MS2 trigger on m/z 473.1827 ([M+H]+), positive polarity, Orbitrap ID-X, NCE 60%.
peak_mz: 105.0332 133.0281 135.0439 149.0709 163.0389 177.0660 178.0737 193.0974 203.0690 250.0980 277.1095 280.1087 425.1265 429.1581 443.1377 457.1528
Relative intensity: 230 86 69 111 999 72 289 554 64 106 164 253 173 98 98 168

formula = C26H24N4O5
smiles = CNc1nc(-c2cccc(NC(=O)c3ccc(C(=O)OC)cc3)c2)c2cc(OC)c(OC)cc2n1
name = Lotamilast
